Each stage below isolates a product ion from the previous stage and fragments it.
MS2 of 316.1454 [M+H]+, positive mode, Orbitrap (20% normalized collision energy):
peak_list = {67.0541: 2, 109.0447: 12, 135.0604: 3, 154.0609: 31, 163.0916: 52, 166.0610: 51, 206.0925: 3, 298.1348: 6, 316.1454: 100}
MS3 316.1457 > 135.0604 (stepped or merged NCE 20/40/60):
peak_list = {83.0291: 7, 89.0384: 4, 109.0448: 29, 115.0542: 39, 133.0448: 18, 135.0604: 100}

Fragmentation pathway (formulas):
C17H19FN3O2+ -(C8H11N3O2)-> C9H8F+
What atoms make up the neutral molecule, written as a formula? C17H18FN3O2. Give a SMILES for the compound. n1c(C(=O)N2CCCC2Cc2cccc(F)c2)ccnc1OC.
